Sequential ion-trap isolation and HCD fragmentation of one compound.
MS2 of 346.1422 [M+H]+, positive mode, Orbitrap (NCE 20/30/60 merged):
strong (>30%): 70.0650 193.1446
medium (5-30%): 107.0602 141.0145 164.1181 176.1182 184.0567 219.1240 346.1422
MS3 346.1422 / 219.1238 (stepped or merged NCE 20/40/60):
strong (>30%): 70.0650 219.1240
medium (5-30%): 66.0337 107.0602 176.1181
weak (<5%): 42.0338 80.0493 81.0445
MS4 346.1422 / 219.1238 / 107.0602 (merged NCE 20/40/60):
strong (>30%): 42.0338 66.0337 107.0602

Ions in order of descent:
C17H21ClN5O+, minus C6H6ClN gives C11H15N4O+, minus C5H8N2O gives C6H7N2+
Q: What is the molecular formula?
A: C17H20ClN5O
Q: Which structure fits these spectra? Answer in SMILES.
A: Cc1cc(N2CCCC2)nc(CNC(=O)Nc2ccccc2Cl)n1
